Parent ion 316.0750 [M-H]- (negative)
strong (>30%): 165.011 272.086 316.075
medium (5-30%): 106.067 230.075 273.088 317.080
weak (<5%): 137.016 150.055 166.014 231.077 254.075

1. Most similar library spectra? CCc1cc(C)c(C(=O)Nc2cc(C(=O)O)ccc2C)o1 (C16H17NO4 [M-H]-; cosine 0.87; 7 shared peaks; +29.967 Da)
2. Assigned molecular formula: C17H16ClNO3
3. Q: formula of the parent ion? C17H15ClNO3-
4. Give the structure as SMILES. Cc1ccc(C(=O)O)cc1NC(=O)CCc1cccc(Cl)c1
5. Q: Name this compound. 3-[3-(3-chlorophenyl)propanamido]-4-methylbenzoic acid
6. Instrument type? Bruker timsTOF Pro 2
7. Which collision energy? 20 eV
8. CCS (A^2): 177.7
